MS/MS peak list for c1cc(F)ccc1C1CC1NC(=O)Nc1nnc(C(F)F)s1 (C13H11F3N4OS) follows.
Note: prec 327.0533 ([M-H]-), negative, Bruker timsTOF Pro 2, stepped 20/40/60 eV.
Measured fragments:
#Ion m/z	Intensity	Ion
74.971	2
129.988	7	C3HFN3S-
149.995	100	C3H2F2N3S-
327.053	20	C13H10F3N4OS-
Collision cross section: 171.1
